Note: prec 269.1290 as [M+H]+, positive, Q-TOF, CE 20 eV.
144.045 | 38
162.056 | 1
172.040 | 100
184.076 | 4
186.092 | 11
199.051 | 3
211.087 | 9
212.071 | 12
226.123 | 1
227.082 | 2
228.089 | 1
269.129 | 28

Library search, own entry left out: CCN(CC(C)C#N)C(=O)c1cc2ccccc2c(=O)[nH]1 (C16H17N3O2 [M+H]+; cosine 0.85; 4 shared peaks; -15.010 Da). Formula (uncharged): C16H16N2O2. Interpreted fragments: 212.071 C13H10NO2+; 211.087 C13H11N2O+; 172.040 C10H6NO2+; 144.045 C9H6NO+. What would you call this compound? 1-oxo-N,N-bis(prop-2-en-1-yl)-1,2-dihydroisoquinoline-3-carboxamide. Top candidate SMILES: C(C=C)N(CC=C)C(=O)c1cc2ccccc2c(=O)[nH]1.
